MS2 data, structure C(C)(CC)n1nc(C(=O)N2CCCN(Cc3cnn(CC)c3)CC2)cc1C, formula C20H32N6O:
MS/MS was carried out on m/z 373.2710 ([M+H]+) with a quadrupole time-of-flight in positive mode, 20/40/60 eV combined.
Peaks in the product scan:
INTENSE (above 30% of base peak): 109.077 [C6H9N2+], 373.272 [C20H33N6O+]
MODERATE (5-30%): 81.046 [C4H5N2+], 263.188 [C14H23N4O+], 277.204 [C15H25N4O+]
FAINT (below 5%): 109.041 [C5H5N2O+], 165.103 [C9H13N2O+]
CCS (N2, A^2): 193.1
